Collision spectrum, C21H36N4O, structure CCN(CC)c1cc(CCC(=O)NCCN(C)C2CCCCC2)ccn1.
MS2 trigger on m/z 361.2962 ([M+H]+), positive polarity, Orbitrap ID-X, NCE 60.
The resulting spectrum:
strong (>30%): 177.1382 149.1069 248.1751
medium (5-30%): 220.1440 205.1331 58.0648 177.1019 176.1178
